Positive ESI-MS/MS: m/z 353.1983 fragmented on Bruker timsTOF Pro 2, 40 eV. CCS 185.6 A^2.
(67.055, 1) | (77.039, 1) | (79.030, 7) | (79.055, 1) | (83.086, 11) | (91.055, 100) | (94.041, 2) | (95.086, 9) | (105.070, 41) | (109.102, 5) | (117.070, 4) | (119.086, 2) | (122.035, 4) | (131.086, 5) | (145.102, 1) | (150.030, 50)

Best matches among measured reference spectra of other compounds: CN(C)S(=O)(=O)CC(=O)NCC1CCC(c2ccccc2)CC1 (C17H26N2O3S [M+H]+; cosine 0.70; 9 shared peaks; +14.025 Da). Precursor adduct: [M+H]+. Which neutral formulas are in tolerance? C15H27F3N4S (+0.5 ppm), C17H33FO2S2 (+1.2 ppm), C20H24N4O2 (+3.1 ppm), C14H26F2N4O4 (-3.4 ppm), C12H29ClN8S (-4.0 ppm); 38 CHNOPSFCl formulas within 10 ppm. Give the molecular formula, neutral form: C20H24N4O2. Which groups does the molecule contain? amide; benzene ring. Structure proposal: NC(=O)c1nccnc1C(=O)NCC1(c2ccccc2)CCCCCC1. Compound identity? N2-[(1-phenylcycloheptyl)methyl]pyrazine-2,3-dicarboxamide.
